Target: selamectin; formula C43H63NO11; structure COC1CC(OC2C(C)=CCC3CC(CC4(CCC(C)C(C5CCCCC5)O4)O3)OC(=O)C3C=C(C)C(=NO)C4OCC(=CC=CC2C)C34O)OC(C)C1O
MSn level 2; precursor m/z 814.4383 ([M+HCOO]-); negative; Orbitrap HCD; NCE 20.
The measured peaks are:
85.029	24
211.170	5
570.320	34
588.329	4
732.410	5
750.420	30
768.430	100
